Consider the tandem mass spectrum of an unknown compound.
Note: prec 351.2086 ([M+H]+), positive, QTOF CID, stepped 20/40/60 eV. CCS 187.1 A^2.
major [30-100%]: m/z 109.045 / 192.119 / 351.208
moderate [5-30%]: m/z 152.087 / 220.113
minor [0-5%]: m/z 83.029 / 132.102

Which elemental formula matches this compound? C19H27FN2O3
SMILES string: COCC1CN(C(=O)C2CCCN(Cc3cccc(F)c3)C2)CCO1
